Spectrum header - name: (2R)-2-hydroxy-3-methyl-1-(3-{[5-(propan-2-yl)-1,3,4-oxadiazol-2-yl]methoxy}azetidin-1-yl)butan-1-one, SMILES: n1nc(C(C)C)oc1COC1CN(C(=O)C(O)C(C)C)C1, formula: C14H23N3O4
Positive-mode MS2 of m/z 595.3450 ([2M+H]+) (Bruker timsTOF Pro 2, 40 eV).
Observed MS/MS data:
- above 30% of base peak: 298.177
- 5-30%: 226.120
